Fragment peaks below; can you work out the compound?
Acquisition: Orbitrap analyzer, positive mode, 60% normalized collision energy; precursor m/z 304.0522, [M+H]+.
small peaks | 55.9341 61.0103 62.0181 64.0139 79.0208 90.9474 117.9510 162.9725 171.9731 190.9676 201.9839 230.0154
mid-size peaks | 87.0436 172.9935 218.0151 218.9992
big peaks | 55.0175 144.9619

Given [M+H]+, one obtains M = 304.0522 - 1.0073 = 303.0449 Da.
Accurate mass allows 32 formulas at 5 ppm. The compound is C11H14ClN3O3S (+1.6 ppm, 6 rings plus double bonds).
The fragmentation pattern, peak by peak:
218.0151 C7H9ClN3OS+, loss of C4H6O2
201.9839 C6H5ClN3OS+, loss of C5H10O2
172.9935 C6H6ClN2S+, loss of C5H9NO3
144.9619 C4H2ClN2S+, loss of C7H13NO3
87.0436 C4H7O2+, loss of C7H8ClN3OS
62.0181 C2H6S+, loss of C9H9ClN3O3
55.0175 C3H3O+, loss of C8H12ClN3O2S
Substructures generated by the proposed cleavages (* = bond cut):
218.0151 *NC(=O)c1nc(SCC)ncc1Cl
172.9935 *c1nc(SCC)ncc1Cl
144.9619 *Sc1ncc(Cl)c(*)n1
87.0436 *CCC(=O)OC
The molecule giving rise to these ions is CCSc1ncc(Cl)c(C(=O)NCCC(=O)OC)n1 (C11H14ClN3O3S).
Some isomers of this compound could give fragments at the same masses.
